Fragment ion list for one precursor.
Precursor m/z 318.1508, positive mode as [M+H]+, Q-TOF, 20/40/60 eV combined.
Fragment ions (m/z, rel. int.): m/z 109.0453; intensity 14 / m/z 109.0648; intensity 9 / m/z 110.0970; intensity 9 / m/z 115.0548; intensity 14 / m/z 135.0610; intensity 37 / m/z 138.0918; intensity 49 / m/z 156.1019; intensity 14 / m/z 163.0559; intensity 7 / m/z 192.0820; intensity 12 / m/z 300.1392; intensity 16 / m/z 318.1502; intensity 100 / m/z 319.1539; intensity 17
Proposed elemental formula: C18H20FNO3. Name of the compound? 6-[4-(4-fluorophenyl)but-3-enoyl]-6-azaspiro[2.5]octane-1-carboxylic acid. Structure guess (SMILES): Fc1ccc(C=CCC(=O)N2CCC3(CC2)CC3C(=O)O)cc1.
